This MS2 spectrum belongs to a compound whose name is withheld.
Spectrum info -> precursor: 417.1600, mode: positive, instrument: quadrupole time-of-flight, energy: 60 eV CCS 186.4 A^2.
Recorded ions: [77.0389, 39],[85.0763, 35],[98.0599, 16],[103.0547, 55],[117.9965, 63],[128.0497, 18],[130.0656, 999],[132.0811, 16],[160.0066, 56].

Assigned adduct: [M+H]+. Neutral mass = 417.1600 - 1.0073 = 416.1527 Da.
Elemental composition C20H24N4O4S (+2.2 ppm, RDBE 11), picked from 171 formulas within 10 ppm.
Peak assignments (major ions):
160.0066 C5H6NO3S+, loss of C15H19N3O
130.0656 C9H8N+, loss of C11H17N3O4S
117.9965 C3H4NO2S+, loss of C17H21N3O2
85.0763 C4H9N2+, loss of C16H16N2O4S
77.0389 C6H5+, loss of C14H20N4O4S; phenyl
Fragment-to-structure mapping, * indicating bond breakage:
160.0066 *S(=O)(=O)c1c(C)noc1C
130.0656 *Cn1ccc2ccccc21
85.0763 *N1CCN(*)CC1
The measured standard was 1-{4-[(3,5-dimethyl-1,2-oxazol-4-yl)sulfonyl]piperazin-1-yl}-3-(1H-indol-1-yl)propan-1-one (C20H24N4O4S), SMILES Cc1noc(C)c1S(=O)(=O)N1CCN(C(=O)CCn2ccc3ccccc32)CC1.
